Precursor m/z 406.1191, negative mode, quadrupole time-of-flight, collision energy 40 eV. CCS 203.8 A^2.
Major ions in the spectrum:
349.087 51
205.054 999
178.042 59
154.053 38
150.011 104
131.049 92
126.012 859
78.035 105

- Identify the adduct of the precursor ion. [M-H]-
- How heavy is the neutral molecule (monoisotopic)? 407.1261
- Formulas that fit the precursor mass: C20H18ClN7O (+0.6 ppm), C10H24ClF2N9S2 (+2.7 ppm), C16H24F2N3O3PS (+4.8 ppm); 161 CHNOPSFCl formulas within 10 ppm
- State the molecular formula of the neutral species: C20H18ClN7O
- Fragment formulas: 205.054 C11H10ClN2-; 154.053 C10H6N2-; 78.035 C5H4N-
- Molecular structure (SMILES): CCc1c(C(=O)Nc2cccc(-c3nnnn3C)c2)cnn1-c1cccc(Cl)c1
- Compound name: 1-(3-chlorophenyl)-5-ethyl-N-[3-(1-methyl-1H-1,2,3,4-tetrazol-5-yl)phenyl]-1H-pyrazole-4-carboxamide
